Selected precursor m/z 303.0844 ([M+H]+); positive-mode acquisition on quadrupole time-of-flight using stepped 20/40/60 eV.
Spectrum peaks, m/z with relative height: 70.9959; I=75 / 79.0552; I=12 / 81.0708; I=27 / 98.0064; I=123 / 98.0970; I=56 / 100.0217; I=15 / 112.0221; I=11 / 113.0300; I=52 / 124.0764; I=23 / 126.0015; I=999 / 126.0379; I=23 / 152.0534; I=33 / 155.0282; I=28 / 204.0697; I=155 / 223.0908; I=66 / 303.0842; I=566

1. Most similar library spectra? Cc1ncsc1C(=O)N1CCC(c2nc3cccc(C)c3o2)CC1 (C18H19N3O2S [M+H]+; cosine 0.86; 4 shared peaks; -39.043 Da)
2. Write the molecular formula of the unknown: C12H18N2O3S2
3. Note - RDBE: 5
4. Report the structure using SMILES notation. Cc1ncsc1C(=O)N1CCCCC(S(C)(=O)=O)C1
